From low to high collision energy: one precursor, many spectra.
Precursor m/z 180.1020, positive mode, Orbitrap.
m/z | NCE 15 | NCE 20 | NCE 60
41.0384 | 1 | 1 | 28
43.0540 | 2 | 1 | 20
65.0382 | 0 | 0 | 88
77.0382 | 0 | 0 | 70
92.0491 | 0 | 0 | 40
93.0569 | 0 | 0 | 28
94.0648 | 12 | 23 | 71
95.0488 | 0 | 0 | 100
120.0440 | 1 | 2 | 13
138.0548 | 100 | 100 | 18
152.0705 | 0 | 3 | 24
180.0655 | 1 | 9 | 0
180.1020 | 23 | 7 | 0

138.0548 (C7H8NO2+) dominates at low energy and 95.0488 (C6H7O+) at high energy.
Q: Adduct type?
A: [M+H]+
Q: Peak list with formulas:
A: 152.0705 C8H10NO2+; 138.0548 C7H8NO2+; 120.0440 C7H6NO+; 95.0488 C6H7O+; 94.0648 C6H8N+; 93.0569 C6H7N+; 92.0491 C6H6N+; 77.0382 C6H5+
Q: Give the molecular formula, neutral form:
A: C10H13NO2
Q: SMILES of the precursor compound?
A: CC(C)Nc1cccc(C(=O)O)c1
Q: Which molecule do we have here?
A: 3-[(propan-2-yl)amino]benzoic acid
